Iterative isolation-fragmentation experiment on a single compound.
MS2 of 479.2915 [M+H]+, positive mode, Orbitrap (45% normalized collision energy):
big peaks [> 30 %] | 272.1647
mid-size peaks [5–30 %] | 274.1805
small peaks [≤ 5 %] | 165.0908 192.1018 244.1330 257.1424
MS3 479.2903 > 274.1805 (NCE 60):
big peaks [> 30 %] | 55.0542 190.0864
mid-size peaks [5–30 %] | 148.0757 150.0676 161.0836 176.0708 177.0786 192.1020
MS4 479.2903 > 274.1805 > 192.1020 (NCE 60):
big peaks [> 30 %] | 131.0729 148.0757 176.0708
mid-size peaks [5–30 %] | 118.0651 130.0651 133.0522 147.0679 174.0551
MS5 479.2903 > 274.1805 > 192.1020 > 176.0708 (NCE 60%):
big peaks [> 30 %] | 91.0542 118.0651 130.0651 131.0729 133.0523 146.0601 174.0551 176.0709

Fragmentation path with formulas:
C29H39N2O4+ -(C12H15NO2)-> C17H24NO2+ -(C6H10)-> C11H14NO2+ -(CH4)-> C10H10NO2+
Chemical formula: C29H38N2O4
Which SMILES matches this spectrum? CCC1CN2CCc3cc(OC)c(OC)cc3C2CC1CC1=NCCc2cc(OC)c(OC)cc21
